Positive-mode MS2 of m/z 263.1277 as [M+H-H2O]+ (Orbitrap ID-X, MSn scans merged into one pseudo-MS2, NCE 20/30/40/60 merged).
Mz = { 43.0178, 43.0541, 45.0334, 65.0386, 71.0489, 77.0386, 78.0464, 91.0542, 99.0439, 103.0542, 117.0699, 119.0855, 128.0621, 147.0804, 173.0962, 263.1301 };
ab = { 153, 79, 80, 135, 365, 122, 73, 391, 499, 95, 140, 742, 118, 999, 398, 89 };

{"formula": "C15H20O5", "fragments": "147.0804 C10H11O+; 119.0855 C9H11+; 99.0439 C5H7O2+", "class": "Sesquiterpenoids", "groups": "ketone, alcohol, epoxide", "smiles": "C=C(CO)C12OC1C1(C)C(=CC2=O)C(O)C(O)CC1C"}
